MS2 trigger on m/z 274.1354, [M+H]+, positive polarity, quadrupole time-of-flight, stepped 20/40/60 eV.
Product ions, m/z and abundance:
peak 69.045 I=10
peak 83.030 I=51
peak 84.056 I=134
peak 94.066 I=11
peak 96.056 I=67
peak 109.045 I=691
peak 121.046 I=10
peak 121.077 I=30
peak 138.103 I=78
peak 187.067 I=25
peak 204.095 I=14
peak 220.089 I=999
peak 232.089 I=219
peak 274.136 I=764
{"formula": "C15H16FN3O", "smiles": "O=C(Cc1ccccc1F)Nc1cnn(CC2CC2)c1"}
